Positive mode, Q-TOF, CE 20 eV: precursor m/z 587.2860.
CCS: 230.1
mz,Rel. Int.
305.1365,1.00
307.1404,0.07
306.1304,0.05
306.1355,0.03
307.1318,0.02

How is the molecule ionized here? [2M+Na]+. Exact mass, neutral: 282.1481. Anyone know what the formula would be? C16H18N4O. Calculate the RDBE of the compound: 10.
